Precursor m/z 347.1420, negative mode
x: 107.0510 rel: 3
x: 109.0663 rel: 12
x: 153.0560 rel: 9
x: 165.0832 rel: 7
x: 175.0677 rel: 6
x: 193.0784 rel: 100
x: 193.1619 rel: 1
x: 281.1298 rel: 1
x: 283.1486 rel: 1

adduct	[M-H]-
formula	C18H21FN2O4
groups	carboxylic acid; amide; lactam; benzene ring; aryl fluoride
smiles	O=C(CC1(C(=O)O)CCCC1)Nc1cc(N2CCCC2=O)ccc1F
name	1-({[2-fluoro-5-(2-oxopyrrolidin-1-yl)phenyl]carbamoyl}methyl)cyclopentane-1-carboxylic acid
instrument	Bruker timsTOF Pro 2
collision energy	40 eV
ccs	187.8
